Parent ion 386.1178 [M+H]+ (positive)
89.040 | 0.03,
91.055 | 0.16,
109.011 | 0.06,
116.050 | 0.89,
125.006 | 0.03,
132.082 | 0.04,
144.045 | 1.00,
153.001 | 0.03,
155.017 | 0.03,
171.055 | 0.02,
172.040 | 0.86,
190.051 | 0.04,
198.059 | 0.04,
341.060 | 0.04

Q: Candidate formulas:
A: C19H19N3O4S (+2.3 ppm), C14H25FNO6PS (-4.9 ppm), C13H19ClF3N5O3 (-6.0 ppm); 133 CHNOPSFCl formulas within 10 ppm
Q: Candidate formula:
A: C19H19N3O4S
Q: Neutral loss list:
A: C2H7N (dimethylamine or ethylamine) to 341.060
Q: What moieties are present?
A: amide; sulfonamide; benzene ring; pyridine
Q: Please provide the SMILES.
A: CN(C)S(=O)(=O)c1ccccc1CNC(=O)c1cc(O)nc2ccccc12
Q: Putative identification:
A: N-{[2-(dimethylsulfamoyl)phenyl]methyl}-2-hydroxyquinoline-4-carboxamide
Q: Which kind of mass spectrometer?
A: Bruker timsTOF Pro 2
Q: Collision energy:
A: 40 eV
Q: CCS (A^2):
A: 187.0
